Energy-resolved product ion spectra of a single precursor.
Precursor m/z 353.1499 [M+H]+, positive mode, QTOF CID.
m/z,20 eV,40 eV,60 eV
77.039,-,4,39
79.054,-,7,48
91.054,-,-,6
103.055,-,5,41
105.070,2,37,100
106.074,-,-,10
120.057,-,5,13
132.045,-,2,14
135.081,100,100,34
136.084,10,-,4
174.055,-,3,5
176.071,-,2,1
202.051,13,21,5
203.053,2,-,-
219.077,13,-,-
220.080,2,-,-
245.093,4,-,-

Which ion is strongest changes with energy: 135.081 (C9H11O+) at the low end, 105.070 (C8H9+) at the high end.
Which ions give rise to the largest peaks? 219.077 C11H11N2O3+; 202.051 C11H8NO3+; 135.081 C9H11O+; 132.045 C8H6NO+; 120.057 C8H8O+; 105.070 C8H9+; 103.055 C8H7+; 79.054 C6H7+
What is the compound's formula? C20H20N2O4
SMILES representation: COc1ccccc1C(C)NC(=O)c1cccc(N2C(=O)CCC2=O)c1
